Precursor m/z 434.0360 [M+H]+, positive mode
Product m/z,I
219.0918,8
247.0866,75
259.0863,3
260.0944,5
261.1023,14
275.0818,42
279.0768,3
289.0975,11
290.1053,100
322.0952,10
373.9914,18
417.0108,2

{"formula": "C18H16IN3O2", "fragments": "373.9914 C16H11IN2O+; 290.1053 C18H14N2O2+; 289.0975 C18H13N2O2+; 275.0818 C17H11N2O2+; 261.1023 C17H13N2O+; 260.0944 C17H12N2O+", "smiles": "NC(=O)c1cnc2c(C)cc(I)cc2c1Nc1cccc(OC)c1", "instrument": "Orbitrap ID-X", "collision_energy": "60% (normalized)"}
